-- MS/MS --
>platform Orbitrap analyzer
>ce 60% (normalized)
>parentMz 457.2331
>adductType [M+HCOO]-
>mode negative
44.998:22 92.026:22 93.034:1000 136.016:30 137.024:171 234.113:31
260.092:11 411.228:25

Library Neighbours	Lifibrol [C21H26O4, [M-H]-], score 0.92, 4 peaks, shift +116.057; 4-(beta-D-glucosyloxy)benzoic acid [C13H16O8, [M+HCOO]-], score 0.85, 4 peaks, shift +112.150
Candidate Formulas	C14H34Cl2N10 (+1.0 ppm), C14H30F2N8O4 (-2.2 ppm), C24H32N2O4 (-3.2 ppm), C15H34FN6O4P (-3.4 ppm), C16H33FN4O7 (+3.8 ppm); 34 CHNOPSFCl formulas within 5 ppm
Formula	C24H32N2O4
Precursor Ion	C25H33N2O6-
Fragments	234.113 C13H16NO3-; 137.024 C7H5O3-; 93.034 C6H5O-
Rdbe	10
Class	Benzenoids > Benzene and substituted derivatives > Benzoic acids and derivatives
Smiles	c1cc(C(=O)O)ccc1OC1CCC(NC(=O)NC23CC4CC(CC(C4)C2)C3)CC1
Name	trans-AUCB
